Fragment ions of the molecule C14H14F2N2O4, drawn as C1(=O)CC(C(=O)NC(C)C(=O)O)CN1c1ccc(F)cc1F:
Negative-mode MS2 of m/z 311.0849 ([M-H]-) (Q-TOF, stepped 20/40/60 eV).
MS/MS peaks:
m/z 88.0191 (26) C6H2N-
m/z 88.0404 (22) C3H6NO2-
m/z 94.0294 (10) C5H4NO-
m/z 98.0244 (13) C4H4NO2-
m/z 98.0598 (18) C5H8NO-
m/z 108.0231 (11)
m/z 126.0571 (51)
m/z 128.0317 (87) C6H4F2N-
m/z 138.0557 (27) C7H8NO2-
m/z 170.0458 (86) C7H8NO4-
m/z 182.0460 (80) C8H8NO4-
m/z 311.0847 (100) C14H13F2N2O4-
CCS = 181.4
